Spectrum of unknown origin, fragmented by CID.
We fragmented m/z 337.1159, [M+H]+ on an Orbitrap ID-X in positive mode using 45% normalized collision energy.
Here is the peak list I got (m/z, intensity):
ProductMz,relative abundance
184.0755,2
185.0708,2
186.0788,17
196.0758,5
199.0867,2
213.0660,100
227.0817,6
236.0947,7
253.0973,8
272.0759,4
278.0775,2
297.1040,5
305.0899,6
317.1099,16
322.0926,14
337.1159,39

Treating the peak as [M+H]+ leaves a neutral of 337.1159 - 1.0073 = 336.1086 Da.
Q: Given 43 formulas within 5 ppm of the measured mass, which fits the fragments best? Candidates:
C8H17F4N6O2P -0.1 ppm, 88%
C17H15F3N2O2 +0.2 ppm, 97%
C7H13F5N8O2 +1.4 ppm, 88%
Taking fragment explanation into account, C17H15F3N2O2 ranks highest (+0.2 ppm; RDBE 10).
Main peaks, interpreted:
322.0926 C16H13F3N2O2+, loss of a methyl radical (CH3)
317.1099 C17H15F2N2O2+, loss of hydrogen fluoride (FH)
305.0899 C16H12F3N2O+, loss of methanol (CH4O)
253.0973 C15H13N2O2+, loss of C2H3F3
236.0947 C15H12N2O+, loss of C2H4F3O
213.0660 C12H9N2O2+, loss of C5H7F3
186.0788 C11H10N2O+, loss of C6H6F3O
Fragment-to-structure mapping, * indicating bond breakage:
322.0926 *Oc1ccc(-c2cccnc2)cc1NC(=O)C1(C(F)(F)F)CC1
305.0899 *c1ccc(-c2cccnc2)cc1NC(=O)C1(C(F)(F)F)CC1
253.0973 *Oc1ccc(-c2cccnc2)cc1NC(=O)C1(*)CC1
236.0947 *c1ccc(-c2cccnc2)cc1NC(=O)C1(*)CC1
Annotation: COc1ccc(-c2cccnc2)cc1NC(=O)C1(C(F)(F)F)CC1, C17H15F3N2O2
